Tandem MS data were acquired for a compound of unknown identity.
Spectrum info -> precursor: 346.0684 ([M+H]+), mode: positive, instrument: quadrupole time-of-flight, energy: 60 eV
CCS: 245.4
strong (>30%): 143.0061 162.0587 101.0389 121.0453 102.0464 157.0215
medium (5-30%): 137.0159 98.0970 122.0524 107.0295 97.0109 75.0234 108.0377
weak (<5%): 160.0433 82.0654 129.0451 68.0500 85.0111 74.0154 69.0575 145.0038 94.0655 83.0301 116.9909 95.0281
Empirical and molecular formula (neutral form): C15H17ClFNO3S. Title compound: (3aR,6aS)-5-[3-(4-chloro-3-fluorophenyl)propanoyl]-hexahydro-1H-2lambda6-thieno[3,4-c]pyrrole-2,2-dione. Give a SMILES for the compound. O=C(CCc1ccc(Cl)c(F)c1)N1CC2CS(=O)(=O)CC2C1.
